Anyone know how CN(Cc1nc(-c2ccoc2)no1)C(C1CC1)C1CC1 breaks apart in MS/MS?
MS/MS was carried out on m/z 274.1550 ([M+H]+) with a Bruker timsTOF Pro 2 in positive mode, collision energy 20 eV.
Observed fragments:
mz,intensity,formula
67.0554,5,C5H7+
93.0711,2,C7H9+
95.0867,30,C7H11+
96.0807,6,C6H10N+
138.1279,100,C9H16N+
Ion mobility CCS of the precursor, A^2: 166.2
